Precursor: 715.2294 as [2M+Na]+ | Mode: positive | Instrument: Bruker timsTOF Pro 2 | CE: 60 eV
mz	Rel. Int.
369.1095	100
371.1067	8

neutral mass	346.1199
formula	C14H22N2O6S
